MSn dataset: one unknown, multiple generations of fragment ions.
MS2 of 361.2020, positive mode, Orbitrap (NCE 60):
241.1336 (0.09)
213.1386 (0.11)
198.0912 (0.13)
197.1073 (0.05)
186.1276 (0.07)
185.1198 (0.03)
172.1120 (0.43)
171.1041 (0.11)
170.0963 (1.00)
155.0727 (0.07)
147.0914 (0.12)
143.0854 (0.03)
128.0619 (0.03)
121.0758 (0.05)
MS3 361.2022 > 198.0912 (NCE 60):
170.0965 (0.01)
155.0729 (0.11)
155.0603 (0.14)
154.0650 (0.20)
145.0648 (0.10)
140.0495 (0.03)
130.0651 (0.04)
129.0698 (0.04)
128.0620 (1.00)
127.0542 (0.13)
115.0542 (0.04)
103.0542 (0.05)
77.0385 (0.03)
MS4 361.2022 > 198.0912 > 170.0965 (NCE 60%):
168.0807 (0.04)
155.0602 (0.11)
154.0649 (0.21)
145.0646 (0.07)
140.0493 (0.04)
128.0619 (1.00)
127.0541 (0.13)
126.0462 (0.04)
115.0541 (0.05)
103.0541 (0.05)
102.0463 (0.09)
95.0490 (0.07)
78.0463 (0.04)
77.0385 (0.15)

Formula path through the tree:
C22H25N4O+ -(C9H13N3)-> C13H12NO+ -(CO)-> C12H12N+
Adduct: [M+H]+
Formula: C22H24N4O
Smiles: Cc1cc(C)c2nc(C)cc(C(=O)N3CCN(c4ccccn4)CC3)c2c1
Name: 2,6,8-TRIMETHYL-4-[4-(PYRIDIN-2-YL)PIPERAZINE-1-CARBONYL]QUINOLINE
